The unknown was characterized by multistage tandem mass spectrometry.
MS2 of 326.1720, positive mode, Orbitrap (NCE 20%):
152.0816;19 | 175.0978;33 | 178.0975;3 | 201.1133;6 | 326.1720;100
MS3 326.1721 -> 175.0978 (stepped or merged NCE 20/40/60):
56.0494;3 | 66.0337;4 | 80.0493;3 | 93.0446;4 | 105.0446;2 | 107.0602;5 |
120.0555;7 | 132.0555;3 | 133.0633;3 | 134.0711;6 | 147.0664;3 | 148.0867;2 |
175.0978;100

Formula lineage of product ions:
C16H20N7O+ -(C7H9N3O)-> C9H11N4+
Q: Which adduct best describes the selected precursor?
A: [M+H]+
Q: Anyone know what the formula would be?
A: C16H19N7O
Q: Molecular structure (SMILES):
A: COc1ccnc(N2CCN(c3nccn4nc(C)cc34)CC2)n1
